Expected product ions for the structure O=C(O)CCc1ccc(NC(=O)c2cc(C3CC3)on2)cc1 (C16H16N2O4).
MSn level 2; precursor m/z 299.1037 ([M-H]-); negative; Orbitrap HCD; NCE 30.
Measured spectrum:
108.045 100
146.061 14
190.051 38
